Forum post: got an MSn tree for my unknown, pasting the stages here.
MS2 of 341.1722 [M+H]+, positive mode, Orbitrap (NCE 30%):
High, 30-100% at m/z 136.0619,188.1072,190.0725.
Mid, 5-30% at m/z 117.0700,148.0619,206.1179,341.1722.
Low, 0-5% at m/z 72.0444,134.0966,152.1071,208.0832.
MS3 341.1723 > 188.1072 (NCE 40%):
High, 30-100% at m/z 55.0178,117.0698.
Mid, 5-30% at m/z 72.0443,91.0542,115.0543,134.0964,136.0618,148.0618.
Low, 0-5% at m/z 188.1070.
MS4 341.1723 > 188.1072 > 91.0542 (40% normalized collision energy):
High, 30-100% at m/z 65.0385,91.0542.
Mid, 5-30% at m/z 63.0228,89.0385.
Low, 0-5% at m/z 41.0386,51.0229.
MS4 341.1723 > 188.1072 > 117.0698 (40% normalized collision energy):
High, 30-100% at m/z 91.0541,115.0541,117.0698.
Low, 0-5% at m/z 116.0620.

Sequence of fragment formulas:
C17H21N6O2+ -(C5H7N5O)-> C12H14NO+ -(C5H7NO)-> C7H7+
C17H21N6O2+ -(C5H7N5O)-> C12H14NO+ -(C3H5NO)-> C9H9+
Formula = C17H20N6O2
Class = Organic acids and derivatives > Carboxylic acids and derivatives
Smiles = O=C(CCNc1ncnc2nc[nH]c12)NC(CO)Cc1ccccc1
Name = N-(1-hydroxy-3-phenylpropan-2-yl)-3-(9H-purin-6-ylamino)propanamide
